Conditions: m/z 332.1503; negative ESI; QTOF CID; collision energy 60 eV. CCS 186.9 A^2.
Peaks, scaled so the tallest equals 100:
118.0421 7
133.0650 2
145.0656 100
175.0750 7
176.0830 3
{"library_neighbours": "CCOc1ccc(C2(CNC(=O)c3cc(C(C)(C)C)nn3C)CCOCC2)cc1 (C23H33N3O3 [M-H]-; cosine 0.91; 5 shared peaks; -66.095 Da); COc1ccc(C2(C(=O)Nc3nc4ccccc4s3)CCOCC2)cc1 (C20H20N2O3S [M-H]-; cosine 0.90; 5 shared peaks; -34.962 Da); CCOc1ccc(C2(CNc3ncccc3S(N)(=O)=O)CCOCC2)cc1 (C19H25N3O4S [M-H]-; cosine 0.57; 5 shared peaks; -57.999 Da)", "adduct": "[M-H]-", "formula": "C18H23NO5", "fragments": "175.0750 C11H11O2-, 145.0656 C10H9O-, 118.0421 C8H6O-", "groups": "carboxylic acid; amide; methoxy; benzene ring", "smiles": "COc1ccc(C2(CNC(=O)C3CC3C(=O)O)CCOCC2)cc1"}
